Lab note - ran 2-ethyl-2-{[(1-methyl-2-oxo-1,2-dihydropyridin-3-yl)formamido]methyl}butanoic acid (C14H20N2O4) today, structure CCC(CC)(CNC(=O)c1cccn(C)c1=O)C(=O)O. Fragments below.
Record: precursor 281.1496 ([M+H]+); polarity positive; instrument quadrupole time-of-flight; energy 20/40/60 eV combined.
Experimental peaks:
78.035 3 C5H4N+
80.051 3 C5H6N+
108.045 6 C6H6NO+
136.040 100 C7H6NO2+
153.067 16 C7H9N2O2+
165.067 23 C8H9N2O2+
235.145 19 C13H19N2O2+
263.140 18 C14H19N2O3+
CCS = 162.4
